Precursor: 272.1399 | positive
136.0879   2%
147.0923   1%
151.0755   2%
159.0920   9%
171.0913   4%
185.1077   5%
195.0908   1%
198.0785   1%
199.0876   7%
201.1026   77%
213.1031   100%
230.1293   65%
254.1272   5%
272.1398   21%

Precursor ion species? [M+H]+
From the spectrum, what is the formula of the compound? C15H17N3O2
Assign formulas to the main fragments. 230.1293 C13H16N3O+, 213.1031 C13H13N2O+, 201.1026 C12H13N2O+
From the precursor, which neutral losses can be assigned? C2H2O (ketene) to 230.1293
Give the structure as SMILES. CC(=O)N1CC(C(=O)Nc2ccc3[nH]c(C)cc3c2)C1
Known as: 1-acetyl-N-(2-methyl-1H-indol-5-yl)azetidine-3-carboxamide
Instrument: Bruker timsTOF Pro 2
Which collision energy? 20 eV
Collision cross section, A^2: 162.1
